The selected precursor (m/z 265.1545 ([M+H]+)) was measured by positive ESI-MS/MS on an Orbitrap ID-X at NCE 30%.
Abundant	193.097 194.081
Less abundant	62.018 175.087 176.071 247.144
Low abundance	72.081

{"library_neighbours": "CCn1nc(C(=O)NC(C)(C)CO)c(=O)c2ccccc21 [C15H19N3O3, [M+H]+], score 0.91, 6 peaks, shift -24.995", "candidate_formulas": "C12H22F2N2S (+0.2 ppm), C14H20N2O3 (-0.6 ppm), C7H20N8OS (-3.2 ppm); 6 CHNOPSFCl formulas within 5 ppm", "formula": "C14H20N2O3", "precursor_ion": "C14H21N2O3+", "smiles": "Cc1cc(=O)c(C(=O)NC(C)(C)CO)cn1C1CC1"}
